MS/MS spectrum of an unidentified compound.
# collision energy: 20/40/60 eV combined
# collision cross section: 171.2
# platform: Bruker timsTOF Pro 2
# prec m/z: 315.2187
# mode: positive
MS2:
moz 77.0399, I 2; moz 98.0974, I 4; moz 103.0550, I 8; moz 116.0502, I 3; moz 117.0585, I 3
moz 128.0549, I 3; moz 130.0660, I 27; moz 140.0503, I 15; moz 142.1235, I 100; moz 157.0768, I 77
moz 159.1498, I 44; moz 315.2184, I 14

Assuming [M+H]+, what neutral mass results? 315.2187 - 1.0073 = 314.2114 Da.
Note: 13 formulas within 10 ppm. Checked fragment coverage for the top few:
C18H26N4O +2.4 ppm, 99%
C8H24F2N10O +3.7 ppm, 85%
C11H23FN10 +7.3 ppm, 56%
Record: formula C18H26N4O; mass accuracy +2.4 ppm; RDBE 8; chosen by fragment support.
Product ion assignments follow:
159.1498 C8H19N2O+, loss of C10H8N2
157.0768 C10H9N2+, loss of C8H18N2O
142.1235 C8H16NO+, loss of C10H11N3
140.0503 C10H6N+, loss of C8H21N3O
98.0974 C6H12N+, loss of C12H15N3O
Cleaved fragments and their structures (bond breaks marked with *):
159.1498 *NCC1CCN(CCO)CC1
157.0768 *Cc1c[nH]nc1-c1ccccc1
142.1235 *CC1CCN(CCO)CC1
Conclusion: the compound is OCCN1CCC(CNCc2c[nH]nc2-c2ccccc2)CC1, formula C18H26N4O.
